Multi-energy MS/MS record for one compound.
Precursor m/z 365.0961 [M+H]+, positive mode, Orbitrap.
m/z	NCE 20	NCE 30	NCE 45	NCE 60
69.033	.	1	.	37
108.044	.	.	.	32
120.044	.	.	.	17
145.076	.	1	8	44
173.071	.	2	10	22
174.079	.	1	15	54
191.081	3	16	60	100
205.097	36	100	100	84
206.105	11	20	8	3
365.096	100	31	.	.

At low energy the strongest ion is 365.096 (C17H18FN2O4S+), but at high energy 191.081 (C10H11N2O2+) outgrows it.
Elemental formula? C17H17FN2O4S. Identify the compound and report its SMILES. COc1ccc(NS(=O)(=O)c2ccccc2F)cc1N1CCCC1=O.
